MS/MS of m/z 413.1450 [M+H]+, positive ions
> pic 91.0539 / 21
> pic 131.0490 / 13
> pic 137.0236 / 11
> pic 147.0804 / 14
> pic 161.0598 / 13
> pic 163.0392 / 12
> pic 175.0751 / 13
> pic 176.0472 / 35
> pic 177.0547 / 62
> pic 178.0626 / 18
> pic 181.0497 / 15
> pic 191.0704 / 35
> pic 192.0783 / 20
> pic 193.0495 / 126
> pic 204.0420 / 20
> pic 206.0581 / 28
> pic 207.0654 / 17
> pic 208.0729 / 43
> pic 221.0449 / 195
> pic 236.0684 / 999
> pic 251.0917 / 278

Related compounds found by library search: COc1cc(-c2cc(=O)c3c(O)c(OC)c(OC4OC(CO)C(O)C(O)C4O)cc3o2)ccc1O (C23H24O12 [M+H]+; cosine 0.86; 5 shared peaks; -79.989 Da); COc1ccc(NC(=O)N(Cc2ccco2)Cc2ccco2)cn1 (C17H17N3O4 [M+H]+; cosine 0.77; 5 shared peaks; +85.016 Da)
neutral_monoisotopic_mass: 412.1369
Formula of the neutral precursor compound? C19H24O10
Top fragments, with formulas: 251.0917 C13H15O5+; 236.0684 C12H12O5+; 208.0729 C11H12O4+
Which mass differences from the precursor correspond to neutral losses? C6H10O5 (an anhydrohexose) to 251.0917
In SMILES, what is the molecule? O(C)c1c(C)c(=O)oc2c(OC3OC(CO)C(O)C(O)C3O)c(OC)cc(C)c12
Instrument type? Orbitrap ID-X
Collision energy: NCE 60
